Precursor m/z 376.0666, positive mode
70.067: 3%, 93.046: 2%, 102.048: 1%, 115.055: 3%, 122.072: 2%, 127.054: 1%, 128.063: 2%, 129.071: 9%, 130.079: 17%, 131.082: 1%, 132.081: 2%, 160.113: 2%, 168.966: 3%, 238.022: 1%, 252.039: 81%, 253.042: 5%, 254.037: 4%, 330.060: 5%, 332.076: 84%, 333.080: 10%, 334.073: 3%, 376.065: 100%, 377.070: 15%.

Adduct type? [M+H]+. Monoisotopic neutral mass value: 375.0582. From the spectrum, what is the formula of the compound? C17H18BrN3O2. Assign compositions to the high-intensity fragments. 332.076 C16H19BrN3+; 330.060 C16H17BrN3+; 252.039 C12H15BrN+; 130.079 C10H10+; 129.071 C10H9+. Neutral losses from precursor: CO2 (carbon dioxide) to 332.076, CH2O2 (formic acid (or H2O + CO)) to 330.060. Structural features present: carboxylic acid, tertiary amine, benzene ring, piperidine, aryl bromide. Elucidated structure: C1(c2ccccc2Br)CCN(Cc2cnc(C(=O)O)cn2)CC1. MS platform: Bruker timsTOF Pro 2. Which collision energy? stepped 20/40/60 eV. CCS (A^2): 186.7.
